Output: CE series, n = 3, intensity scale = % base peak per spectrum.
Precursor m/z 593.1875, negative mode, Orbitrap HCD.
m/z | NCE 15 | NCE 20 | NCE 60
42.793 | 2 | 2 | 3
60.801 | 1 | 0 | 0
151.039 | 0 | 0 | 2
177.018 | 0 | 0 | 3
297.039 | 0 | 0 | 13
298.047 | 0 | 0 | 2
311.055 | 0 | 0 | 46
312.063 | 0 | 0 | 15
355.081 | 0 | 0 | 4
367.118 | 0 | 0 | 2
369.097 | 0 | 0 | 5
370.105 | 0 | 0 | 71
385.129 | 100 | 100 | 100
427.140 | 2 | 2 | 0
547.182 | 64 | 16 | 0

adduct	[M+HCOO]-
fragments	547.182 C27H31O12-; 385.129 C21H21O7-; 370.105 C20H18O7-; 312.063 C17H12O6-; 311.055 C17H11O6-; 297.039 C16H9O6-
formula	C27H32O12
name	Maohuoside A
smiles	COc1ccc(-c2oc3c(CCC(C)(C)O)c(OC4OC(CO)C(O)C(O)C4O)cc(O)c3c(=O)c2O)cc1
